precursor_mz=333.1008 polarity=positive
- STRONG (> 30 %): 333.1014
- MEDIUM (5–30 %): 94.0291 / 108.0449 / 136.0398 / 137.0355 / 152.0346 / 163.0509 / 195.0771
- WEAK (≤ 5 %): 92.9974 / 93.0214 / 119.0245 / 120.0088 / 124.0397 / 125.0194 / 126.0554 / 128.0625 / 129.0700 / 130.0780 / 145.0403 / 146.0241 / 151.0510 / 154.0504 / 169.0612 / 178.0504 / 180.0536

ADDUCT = [M+H]+
CANDIDATE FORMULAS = C12H14F2N4O5 (+0.9 ppm), C17H17ClN2O3 (+2.3 ppm), C13H15F3N4OS (+5.0 ppm), C11H18ClN6O2P (+5.4 ppm), C12H14F6N2O2 (-7.3 ppm); 83 CHNOPSFCl formulas within 10 ppm
FORMULA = C17H17ClN2O3
FRAGMENTS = 195.0771 C9H11N2O3+; 163.0509 C8H7N2O2+; 152.0346 C7H6NO3+; 136.0398 C7H6NO2+; 108.0449 C6H6NO+
SMILES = c1cc(Cl)cc(C2CC(NC(=O)c3c[nH]c(=O)cc3OC)C2)c1
INSTRUMENT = Bruker timsTOF Pro 2
COLLISION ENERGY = stepped 20/40/60 eV
CCS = 192.2
